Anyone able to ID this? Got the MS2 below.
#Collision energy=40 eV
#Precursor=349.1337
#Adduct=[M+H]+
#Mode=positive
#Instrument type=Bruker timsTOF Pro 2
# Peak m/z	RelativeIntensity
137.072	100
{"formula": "C16H20N4O3S", "groups": "carboxylic acid; amide; piperidine; pyrazole; thiazole", "smiles": "Cc1nn(C)c(C)c1C(=O)N1CCC(c2ncc(C(=O)O)s2)CC1"}
